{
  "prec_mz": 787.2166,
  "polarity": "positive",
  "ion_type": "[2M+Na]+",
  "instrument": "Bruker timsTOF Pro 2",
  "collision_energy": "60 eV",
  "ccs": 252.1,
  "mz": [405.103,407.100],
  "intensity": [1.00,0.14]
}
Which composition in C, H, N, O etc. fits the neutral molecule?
C16H22N4O3S2
Fragmentation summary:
405.103 C16H22N4NaO3S2+
